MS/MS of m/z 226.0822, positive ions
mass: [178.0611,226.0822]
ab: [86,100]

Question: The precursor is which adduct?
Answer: [M+H]+
Question: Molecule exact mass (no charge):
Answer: 225.0750
Question: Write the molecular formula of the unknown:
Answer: C9H11N3O4
Question: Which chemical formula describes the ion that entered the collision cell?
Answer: C9H12N3O4+
Question: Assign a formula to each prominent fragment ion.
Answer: 178.0611 C8H8N3O2+
Question: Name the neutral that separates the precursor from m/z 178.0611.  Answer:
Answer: CH4O2
Question: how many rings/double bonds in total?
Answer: 6
Question: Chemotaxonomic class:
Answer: Ethers
Question: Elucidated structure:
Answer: N=c1ccn2c(n1)OC1C(O)C(CO)OC12
Question: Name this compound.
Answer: Ancitabine
Question: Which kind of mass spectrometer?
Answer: Orbitrap ID-X
Question: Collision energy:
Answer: 20% (normalized)
